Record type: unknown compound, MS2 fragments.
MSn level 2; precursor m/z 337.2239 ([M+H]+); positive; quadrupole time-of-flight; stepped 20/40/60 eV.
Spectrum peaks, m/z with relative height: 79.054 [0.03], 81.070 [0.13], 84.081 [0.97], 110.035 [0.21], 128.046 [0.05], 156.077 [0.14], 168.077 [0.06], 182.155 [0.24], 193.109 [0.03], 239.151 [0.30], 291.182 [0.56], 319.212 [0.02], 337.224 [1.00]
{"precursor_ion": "C17H29N4O3+", "fragments": "291.182 C15H23N4O2+, 239.151 C11H19N4O2+, 182.155 C11H20NO+, 168.077 C7H10N3O2+, 156.077 C6H10N3O2+, 110.035 C4H4N3O+, 84.081 C5H10N+, 81.070 C6H9+", "formula": "C17H28N4O3", "rdbe": "6", "smiles": "c1nn(C2CCN(C(=O)CCC(C)C)CC2)c(N)c1C(=O)OCC"}
